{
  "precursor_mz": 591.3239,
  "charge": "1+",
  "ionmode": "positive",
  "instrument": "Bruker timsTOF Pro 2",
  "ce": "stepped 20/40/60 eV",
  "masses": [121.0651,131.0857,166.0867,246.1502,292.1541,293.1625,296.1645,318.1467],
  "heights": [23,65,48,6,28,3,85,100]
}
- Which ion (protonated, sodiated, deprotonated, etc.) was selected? [2M+H]+
- Anyone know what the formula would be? C19H21NO2
- Annotated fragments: 296.1645 C19H22NO2+; 166.0867 C9H12NO2+; 131.0857 C10H11+; 121.0651 C8H9O+
- Assigned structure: CC(C(=O)NC1CCCc2ccccc21)c1cccc(O)c1
- Identify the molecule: 2-(3-hydroxyphenyl)-N-(1,2,3,4-tetrahydronaphthalen-1-yl)propanamide
